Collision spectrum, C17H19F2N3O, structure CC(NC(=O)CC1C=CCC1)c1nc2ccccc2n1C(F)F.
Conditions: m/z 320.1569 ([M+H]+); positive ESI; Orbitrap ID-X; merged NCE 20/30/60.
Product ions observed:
mz_array = [67.0539, 145.0756, 169.0570, 195.0726, 212.0994, 252.0943, 288.1281, 320.1557]
intensity_array = [0.85, 0.64, 0.47, 1.00, 0.41, 0.17, 0.15, 0.31]
